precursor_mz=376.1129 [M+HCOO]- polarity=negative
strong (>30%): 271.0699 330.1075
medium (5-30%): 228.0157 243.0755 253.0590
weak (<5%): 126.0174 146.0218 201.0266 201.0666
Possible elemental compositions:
C10H22ClN3O7 (+0.2 ppm), C14H16F3N3O3 (+1.0 ppm), C13H24Cl2FNO3 (+9.0 ppm); 59 CHNOPSFCl formulas within 10 ppm
Which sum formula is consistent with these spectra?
C14H16F3N3O3
So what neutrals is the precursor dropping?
CH2O2 (formic acid from the adduct) to 330.1075
Identify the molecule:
2-{3-hydroxy-1-[6-(trifluoromethyl)pyridine-2-carbonyl]piperidin-3-yl}acetamide
SMILES:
NC(=O)CC1(O)CCCN(C(=O)c2cccc(C(F)(F)F)n2)C1
Instrument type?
Bruker timsTOF Pro 2
Which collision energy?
stepped 20/40/60 eV
Collision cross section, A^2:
177.9
